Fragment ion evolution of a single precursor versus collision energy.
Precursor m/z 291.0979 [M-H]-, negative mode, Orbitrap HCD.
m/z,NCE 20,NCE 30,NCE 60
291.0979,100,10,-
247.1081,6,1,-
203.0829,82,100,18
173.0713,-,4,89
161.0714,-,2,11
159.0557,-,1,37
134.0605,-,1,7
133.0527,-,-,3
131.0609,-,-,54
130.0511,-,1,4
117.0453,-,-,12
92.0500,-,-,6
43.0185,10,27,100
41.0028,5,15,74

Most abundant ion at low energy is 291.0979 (C14H15N2O5-); at high energy it is 43.0185 (C2H3O-).
Q: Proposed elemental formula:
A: C14H16N2O5
Q: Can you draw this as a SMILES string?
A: CC(=O)Nc1ccc(C(=O)N2CCOC(C(=O)O)C2)cc1
